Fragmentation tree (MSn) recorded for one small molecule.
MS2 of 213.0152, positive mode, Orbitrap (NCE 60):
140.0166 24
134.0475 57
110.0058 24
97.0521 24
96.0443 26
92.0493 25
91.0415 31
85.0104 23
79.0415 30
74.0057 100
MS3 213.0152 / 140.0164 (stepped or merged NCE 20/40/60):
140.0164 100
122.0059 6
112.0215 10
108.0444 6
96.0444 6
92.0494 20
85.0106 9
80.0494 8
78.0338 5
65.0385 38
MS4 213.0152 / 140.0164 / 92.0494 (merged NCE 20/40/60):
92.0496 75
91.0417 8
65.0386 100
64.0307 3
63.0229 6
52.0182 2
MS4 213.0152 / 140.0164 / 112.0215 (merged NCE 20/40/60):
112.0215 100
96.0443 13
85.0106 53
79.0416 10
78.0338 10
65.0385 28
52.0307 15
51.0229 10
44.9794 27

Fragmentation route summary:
C8H9N2OS2+, minus C2H3NS gives C6H6NOS+, minus OS gives C6H6N+
C8H9N2OS2+, minus C2H3NS gives C6H6NOS+, minus CO gives C5H6NS+
1. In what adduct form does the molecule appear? [M+H]+
2. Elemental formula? C8H8N2OS2
3. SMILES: c1cccc2c1[S+]([O-])N=C(SC)N2
